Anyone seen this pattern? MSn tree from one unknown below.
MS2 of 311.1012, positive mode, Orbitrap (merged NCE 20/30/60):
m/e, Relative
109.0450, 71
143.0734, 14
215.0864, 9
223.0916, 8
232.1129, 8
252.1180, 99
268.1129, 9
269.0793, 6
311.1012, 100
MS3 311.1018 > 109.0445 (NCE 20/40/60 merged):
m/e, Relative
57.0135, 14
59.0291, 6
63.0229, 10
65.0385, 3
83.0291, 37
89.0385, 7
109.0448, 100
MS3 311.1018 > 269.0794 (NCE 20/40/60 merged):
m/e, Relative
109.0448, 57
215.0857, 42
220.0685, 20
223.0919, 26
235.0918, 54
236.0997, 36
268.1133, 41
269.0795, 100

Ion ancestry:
C18H16FN2S+ -(C11H10N2S)-> C7H6F+
C18H16FN2S+ -(CH2N2)-> C17H14FS+
Adduct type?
[M+H]+
Which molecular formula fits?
C18H15FN2S
Give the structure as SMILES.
Fc1ccc(C2NC(=S)NC3=C2CCc2ccccc23)cc1
Proposed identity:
4-(4-fluorophenyl)-3,4,5,6-tetrahydrobenzo[h]quinazoline-2(1H)-thione
